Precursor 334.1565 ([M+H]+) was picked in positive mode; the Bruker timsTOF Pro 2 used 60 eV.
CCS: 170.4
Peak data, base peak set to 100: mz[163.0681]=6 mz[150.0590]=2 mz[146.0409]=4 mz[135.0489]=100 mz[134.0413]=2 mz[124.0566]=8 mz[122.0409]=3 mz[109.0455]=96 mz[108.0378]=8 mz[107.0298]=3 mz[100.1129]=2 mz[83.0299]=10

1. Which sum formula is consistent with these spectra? C17H20FN3O3
2. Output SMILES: CC1CCCCN1C(=O)Cn1c(Cc2ccc(F)cc2)noc1=O
